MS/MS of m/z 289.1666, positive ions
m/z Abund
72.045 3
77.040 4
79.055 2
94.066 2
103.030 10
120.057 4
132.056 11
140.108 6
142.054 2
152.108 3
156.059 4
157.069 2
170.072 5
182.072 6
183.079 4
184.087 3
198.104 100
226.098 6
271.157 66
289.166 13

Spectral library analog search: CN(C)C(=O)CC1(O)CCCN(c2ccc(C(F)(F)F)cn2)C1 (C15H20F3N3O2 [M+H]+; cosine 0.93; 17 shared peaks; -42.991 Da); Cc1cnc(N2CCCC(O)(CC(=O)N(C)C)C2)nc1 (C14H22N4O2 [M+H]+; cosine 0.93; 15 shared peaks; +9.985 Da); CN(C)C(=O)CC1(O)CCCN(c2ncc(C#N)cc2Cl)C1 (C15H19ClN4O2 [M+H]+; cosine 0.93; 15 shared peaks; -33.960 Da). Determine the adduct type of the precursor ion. [M+H]+. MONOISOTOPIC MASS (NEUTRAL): 288.1586. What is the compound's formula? C15H20N4O2. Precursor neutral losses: H2O (water) to 271.157. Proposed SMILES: CN(C)C(=O)CC1(O)CCCN(c2cccc(C#N)n2)C1. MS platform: Bruker timsTOF Pro 2. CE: 20/40/60 eV combined. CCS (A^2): 163.6.
